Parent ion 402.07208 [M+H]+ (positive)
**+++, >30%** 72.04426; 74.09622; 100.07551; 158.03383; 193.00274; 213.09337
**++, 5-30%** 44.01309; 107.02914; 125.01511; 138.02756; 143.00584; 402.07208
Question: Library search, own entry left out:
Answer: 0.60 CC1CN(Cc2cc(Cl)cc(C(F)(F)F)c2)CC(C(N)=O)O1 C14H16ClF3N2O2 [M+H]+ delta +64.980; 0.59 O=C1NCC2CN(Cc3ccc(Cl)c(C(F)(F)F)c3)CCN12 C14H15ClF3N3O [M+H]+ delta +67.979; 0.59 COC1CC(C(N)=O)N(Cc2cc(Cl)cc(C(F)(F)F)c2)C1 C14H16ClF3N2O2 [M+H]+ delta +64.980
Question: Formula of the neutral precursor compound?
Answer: C16H20ClN3O3S2
Question: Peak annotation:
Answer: 100.07551 C5H10NO+; 74.09622 C4H12N+; 72.04426 C3H6NO+
Question: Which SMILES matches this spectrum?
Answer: CCN(CC)C(=O)Cc1csc(NS(=O)(=O)c2cccc(Cl)c2C)n1
Question: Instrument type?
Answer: Orbitrap ID-X, MSn scans merged into one pseudo-MS2
Question: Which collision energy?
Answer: merged NCE 20/40/45/60
